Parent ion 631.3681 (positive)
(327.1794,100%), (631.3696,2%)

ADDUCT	[2M+Na]+
FORMULA	C16H24N4O2
RDBE	7
INSTRUMENT	Bruker timsTOF Pro 2
COLLISION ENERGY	20 eV
CCS	243.0
